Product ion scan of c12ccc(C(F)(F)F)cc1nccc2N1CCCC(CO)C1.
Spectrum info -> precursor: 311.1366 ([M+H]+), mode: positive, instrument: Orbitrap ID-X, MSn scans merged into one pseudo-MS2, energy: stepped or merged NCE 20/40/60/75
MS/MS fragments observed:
strong (>30%): 311.1364 [C16H18F3N2O+] 225.0634 [C11H8F3N2+] 213.0634 [C10H8F3N2+] 198.0524 [C10H7F3N+] 224.0558 [C11H7F3N2+]
medium (5-30%): 156.0680 [C10H8N2+] 197.0446 [C10H6F3N+] 129.0572 [C9H7N+] 212.0559 [C10H7F3N2+] 178.0463 [C10H6F2N+] 193.0571 [C10H7F2N2+] 128.0494 [C9H6N+] 185.0447 151.0353 155.0603 [C10H7N2+] 223.0480 [C11H6F3N2+]
